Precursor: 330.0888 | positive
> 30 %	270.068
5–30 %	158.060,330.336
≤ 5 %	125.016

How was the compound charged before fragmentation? [M+H]+. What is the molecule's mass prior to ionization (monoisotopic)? 329.0819. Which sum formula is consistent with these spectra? C18H16ClNO3. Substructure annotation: lactam; ketone; alcohol; benzene ring; aryl chloride. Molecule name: 1-(2-chlorobenzyl)-3-hydroxy-3-(2-oxopropyl)-1,3-dihydro-2H-indol-2-one. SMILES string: CC(=O)CC1(O)C(=O)N(Cc2ccccc2Cl)c2ccccc21. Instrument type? Orbitrap ID-X. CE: 20% (normalized).
